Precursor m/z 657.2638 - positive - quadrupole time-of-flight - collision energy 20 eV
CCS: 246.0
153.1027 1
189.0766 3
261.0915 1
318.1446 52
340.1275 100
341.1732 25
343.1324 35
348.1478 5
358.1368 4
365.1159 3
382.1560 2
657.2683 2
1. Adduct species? [2M+Na]+
2. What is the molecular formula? C16H19N3O4
3. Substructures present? amide; benzene ring; piperidine
4. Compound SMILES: CC1CCN(C(=O)COc2ccc3oc(C(N)=O)nc3c2)CC1
